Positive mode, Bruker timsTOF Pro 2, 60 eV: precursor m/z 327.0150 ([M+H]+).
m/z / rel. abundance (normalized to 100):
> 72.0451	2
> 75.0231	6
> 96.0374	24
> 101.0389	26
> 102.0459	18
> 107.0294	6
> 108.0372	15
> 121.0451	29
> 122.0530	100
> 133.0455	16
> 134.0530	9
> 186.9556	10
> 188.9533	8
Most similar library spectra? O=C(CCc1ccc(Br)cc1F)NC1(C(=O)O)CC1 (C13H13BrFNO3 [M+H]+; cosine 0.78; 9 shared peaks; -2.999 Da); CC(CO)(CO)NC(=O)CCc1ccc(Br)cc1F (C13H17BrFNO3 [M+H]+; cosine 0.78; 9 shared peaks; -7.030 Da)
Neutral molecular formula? C13H12BrFN2O2
Which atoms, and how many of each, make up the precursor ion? C13H13BrFN2O2+
Substance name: 3-(2-bromo-5-fluorophenyl)-N-(5-methyl-1,2-oxazol-4-yl)propanamide
Give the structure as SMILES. Cc1oncc1NC(=O)CCc1cc(F)ccc1Br
